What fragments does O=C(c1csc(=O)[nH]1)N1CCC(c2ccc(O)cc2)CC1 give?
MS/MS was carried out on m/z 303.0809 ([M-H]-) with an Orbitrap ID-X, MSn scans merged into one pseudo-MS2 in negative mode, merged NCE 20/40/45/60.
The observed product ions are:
below 5%: [117.0347 [C8H5O-]]
5-30%: [176.1080 [C11H14NO-] 174.0922 [C11H12NO-] 145.0658 [C10H9O-] 119.0503 [C8H7O-] 70.9830 [C2HNS-] 41.9981 [CNO-]]
above 30% of base peak: [303.0809 [C15H15N2O3S-]]
